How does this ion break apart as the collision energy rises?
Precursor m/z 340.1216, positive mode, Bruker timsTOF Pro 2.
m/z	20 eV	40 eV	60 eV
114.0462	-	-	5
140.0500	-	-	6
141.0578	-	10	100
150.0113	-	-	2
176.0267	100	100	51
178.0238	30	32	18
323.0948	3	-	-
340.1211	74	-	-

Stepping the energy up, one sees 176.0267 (C10H7ClN+) lose its lead to 141.0578 (C10H7N+).
1. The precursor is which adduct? [M+H]+
2. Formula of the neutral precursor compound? C19H18ClN3O
3. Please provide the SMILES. c12cccnc1c(CNCCc1cccc(C(N)=O)c1)ccc2Cl
